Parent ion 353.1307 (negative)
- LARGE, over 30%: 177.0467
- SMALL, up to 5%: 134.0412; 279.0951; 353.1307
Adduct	[M-H]-
Neutral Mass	354.1380
Candidate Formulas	C20H19FN2O3 (0.0 ppm), C12H23F5N2O2S (-5.8 ppm), C12H24ClFN6OS (-7.1 ppm), C10H23ClN8O2S (+7.5 ppm); 75 CHNOPSFCl formulas within 10 ppm
Formula	C20H19FN2O3
Smiles	COC(=O)CC(NC(=O)c1cc2cc(F)ccc2[nH]1)c1ccc(C)cc1
Instrument	Bruker timsTOF Pro 2
Collision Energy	20 eV
Ccs	191.9
